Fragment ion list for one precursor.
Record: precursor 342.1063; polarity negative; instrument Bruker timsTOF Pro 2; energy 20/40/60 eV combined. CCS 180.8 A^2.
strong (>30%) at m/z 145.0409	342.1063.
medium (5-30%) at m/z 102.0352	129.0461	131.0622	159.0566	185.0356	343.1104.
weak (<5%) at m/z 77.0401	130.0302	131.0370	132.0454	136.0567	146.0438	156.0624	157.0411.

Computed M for [M-H]-: 342.1063 + 1.0073 = 343.1136
Elemental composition C18H15F2N3O2 (+1.0 ppm, RDBE 12), picked from 70 formulas within 10 ppm.
So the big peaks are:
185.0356 C10H5N2O2-, loss of C8H9F2N
159.0566 C9H7N2O-, loss of C9H7F2NO
145.0409 C8H5N2O-, loss of C10H9F2NO
132.0454 C8H6NO-, loss of C10H8F2N2O
130.0302 C8H4NO-, loss of C10H10F2N2O
129.0461 C8H5N2-, loss of C10H9F2NO2
102.0352 C7H4N-, loss of C11H10F2N2O2
Substructures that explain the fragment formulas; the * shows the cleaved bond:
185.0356 *C(=O)Cn1ncc(=O)c2ccccc21
159.0566 *Cn1ncc(=O)c2ccccc21
145.0409 *n1ncc(=O)c2ccccc21
132.0454 *CC(=O)Nc1cccc(*)c1
Pretty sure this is CC(F)(F)c1cccc(NC(=O)Cn2ncc(=O)c3ccccc32)c1 - formula checks out as C18H15F2N3O2.
